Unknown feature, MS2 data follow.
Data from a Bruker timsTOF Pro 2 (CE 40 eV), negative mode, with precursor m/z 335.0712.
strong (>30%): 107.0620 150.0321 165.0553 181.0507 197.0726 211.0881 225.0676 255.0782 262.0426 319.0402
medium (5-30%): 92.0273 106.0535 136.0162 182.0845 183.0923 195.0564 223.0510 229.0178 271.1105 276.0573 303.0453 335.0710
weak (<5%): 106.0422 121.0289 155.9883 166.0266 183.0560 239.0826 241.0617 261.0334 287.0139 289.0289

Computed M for [M-H]-: 335.0712 + 1.0073 = 336.0785
10 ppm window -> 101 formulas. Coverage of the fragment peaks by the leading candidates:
C14H14FN4O3P -0.8 ppm, 97%
C15H16N2O5S +1.4 ppm, 100%
C8H13F5N6OS -2.1 ppm, 97%
Fragment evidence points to C15H16N2O5S; deviation +1.4 ppm, 9 rings plus double bonds.
With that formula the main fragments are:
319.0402 C14H11N2O5S-, loss of CH4
262.0426 C12H10N2O3S-, loss of C3H5O2
165.0553 C9H9O3-, loss of C6H6N2O2S
150.0321 C8H6O3-, loss of C7H9N2O2S
107.0620 C6H7N2-, loss of C9H8O5S
Putative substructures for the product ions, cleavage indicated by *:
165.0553 *c1ccc(C(=O)OC)c(OC)c1
107.0620 *Nc1ccncc1C
In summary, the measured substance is COC(=O)c1ccc(S(=O)(=O)Nc2ccncc2C)cc1OC, of composition C15H16N2O5S.
